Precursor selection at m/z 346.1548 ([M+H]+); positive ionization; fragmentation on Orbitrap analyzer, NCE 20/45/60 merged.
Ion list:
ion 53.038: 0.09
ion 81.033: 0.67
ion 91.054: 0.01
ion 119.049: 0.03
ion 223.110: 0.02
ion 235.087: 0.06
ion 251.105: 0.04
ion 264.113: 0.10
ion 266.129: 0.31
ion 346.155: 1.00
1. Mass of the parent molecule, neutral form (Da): 345.1477
2. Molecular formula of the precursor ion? C21H20N3O2+
3. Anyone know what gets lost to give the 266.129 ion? C5H4O
4. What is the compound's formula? C21H19N3O2
5. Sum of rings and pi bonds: 14
6. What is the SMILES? COc1ccc(-c2nc(N(C)Cc3ccco3)c3ccccc3n2)cc1
7. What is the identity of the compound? N-[(FURAN-2-YL)METHYL]-2-(4-METHOXYPHENYL)-N-METHYLQUINAZOLIN-4-AMINE
